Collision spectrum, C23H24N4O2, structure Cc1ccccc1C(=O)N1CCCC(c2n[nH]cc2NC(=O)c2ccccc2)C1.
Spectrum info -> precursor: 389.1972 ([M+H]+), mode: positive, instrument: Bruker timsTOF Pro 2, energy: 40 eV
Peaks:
+ (<5%): 253.1457
++ (5-30%): 91.0545,105.0340
+++ (>30%): 119.0497
